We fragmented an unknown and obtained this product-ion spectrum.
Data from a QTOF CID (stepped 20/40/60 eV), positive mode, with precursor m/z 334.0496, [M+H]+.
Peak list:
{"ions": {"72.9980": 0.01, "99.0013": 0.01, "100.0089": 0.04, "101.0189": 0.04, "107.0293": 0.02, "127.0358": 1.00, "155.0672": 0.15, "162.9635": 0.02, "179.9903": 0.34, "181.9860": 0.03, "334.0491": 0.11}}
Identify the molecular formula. C12H13F2N3O2S2. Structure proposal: O=S(N)(=O)c1cnc(NC(CC)c2cc(F)ccc2F)s1.
